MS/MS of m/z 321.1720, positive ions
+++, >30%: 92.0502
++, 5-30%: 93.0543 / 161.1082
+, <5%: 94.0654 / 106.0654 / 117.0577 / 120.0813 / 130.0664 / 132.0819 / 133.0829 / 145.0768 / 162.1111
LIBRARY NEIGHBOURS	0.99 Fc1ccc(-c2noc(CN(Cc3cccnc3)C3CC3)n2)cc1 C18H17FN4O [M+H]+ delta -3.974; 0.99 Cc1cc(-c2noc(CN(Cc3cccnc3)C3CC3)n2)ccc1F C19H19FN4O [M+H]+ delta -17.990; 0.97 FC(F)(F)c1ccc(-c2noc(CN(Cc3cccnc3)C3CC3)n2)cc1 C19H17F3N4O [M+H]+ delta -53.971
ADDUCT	[M+H]+
NEUTRAL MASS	320.1637
CANDIDATE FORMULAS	C16H29FOS2 (+1.1 ppm), C13H25ClF4N2 (+1.5 ppm), C19H20N4O (+3.2 ppm), C15H25FO6 (+3.8 ppm), C16H30ClO2P (-7.7 ppm); 28 CHNOPSFCl formulas within 10 ppm
FORMULA	C19H20N4O
SMILES	Cc1cccc(-c2noc(CN(Cc3cccnc3)C3CC3)n2)c1
INSTRUMENT	Bruker timsTOF Pro 2
COLLISION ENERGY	40 eV
CCS	174.8
